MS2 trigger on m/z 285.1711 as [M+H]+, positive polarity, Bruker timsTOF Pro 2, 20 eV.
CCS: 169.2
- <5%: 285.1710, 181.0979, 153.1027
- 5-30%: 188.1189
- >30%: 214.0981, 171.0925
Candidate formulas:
C16H20N4O (+0.4 ppm), C8H24N6O3S (+2.7 ppm), C10H25ClN4O3 (+8.1 ppm), C16H25FOS (+9.9 ppm); 17 CHNOPSFCl formulas within 10 ppm
Neutral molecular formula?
C16H20N4O
Label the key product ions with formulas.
214.0981 C12H12N3O+; 188.1189 C11H14N3+; 171.0925 C11H11N2+
Structure, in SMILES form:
Cn1ccnc1C(NC(=O)NCC1CC1)c1ccccc1
